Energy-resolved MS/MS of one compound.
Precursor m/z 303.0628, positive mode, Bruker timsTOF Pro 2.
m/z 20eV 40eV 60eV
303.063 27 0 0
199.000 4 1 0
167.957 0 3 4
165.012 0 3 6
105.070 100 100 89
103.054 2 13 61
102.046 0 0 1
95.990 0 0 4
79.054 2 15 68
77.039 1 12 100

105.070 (C8H9+) is most intense at low collision energy but is overtaken by 77.039 (C6H5+) at high collision energy.
1. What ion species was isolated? [M+H]+
2. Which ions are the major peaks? 105.070 C8H9+, 103.054 C8H7+, 79.054 C6H7+, 77.039 C6H5+
3. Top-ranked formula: C15H14N2OS2
4. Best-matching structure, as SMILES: Cn1c(SCCc2ccccc2)nc2ccsc2c1=O
